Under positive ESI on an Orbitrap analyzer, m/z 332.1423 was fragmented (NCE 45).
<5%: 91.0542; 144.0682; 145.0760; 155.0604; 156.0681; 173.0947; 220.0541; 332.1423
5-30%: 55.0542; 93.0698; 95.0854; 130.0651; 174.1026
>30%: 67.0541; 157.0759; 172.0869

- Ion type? [M+H]+
- Candidate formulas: C17H21N3O2S (-1.3 ppm), C15H15F2N7 (-2.0 ppm), C12H24F2NO5P (-3.0 ppm), C14H22FN3O3S (-4.7 ppm); 26 CHNOPSFCl formulas within 5 ppm
- Suggest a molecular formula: C17H21N3O2S
- Any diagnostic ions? 91.0542 = benzyl/tropylium
- Please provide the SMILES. O=S(=O)(CC1CC2(CC2)C1)NCc1ccccc1-n1ccnc1
